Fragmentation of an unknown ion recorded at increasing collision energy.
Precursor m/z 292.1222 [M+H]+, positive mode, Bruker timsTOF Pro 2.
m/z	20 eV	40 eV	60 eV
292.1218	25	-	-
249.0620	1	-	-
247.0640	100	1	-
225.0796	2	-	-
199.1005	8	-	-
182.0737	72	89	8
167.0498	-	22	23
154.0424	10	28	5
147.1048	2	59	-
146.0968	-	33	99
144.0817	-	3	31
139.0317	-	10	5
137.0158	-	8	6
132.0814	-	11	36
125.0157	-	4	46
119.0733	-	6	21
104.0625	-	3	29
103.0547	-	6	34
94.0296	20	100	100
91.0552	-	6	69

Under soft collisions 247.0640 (C13H12ClN2O+) leads; under hard collisions 94.0296 (C5H4NO+) leads.
Q: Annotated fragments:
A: 247.0640 C13H12ClN2O+; 182.0737 C10H13ClN+; 154.0424 C8H9ClN+; 147.1048 C10H13N+; 146.0968 C10H12N+; 144.0817 C10H10N+; 132.0814 C9H10N+; 125.0157 C7H6Cl+
Q: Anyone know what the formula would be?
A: C15H18ClN3O
Q: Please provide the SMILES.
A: CN(C)CC(NC(=O)c1ccc[nH]1)c1ccc(Cl)cc1
